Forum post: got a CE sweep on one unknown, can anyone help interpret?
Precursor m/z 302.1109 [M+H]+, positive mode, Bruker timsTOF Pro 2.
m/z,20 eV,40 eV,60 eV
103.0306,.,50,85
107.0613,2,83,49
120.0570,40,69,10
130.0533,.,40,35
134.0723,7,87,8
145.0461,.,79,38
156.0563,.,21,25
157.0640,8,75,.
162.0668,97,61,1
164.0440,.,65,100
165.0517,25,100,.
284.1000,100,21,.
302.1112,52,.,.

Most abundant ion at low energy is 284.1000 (C16H12F2N3+); at high energy it is 164.0440 (C10H6F2+).
Formula: C16H13F2N3O
Smiles: N#Cc1cccnc1N1CC(O)CC1c1ccc(F)c(F)c1
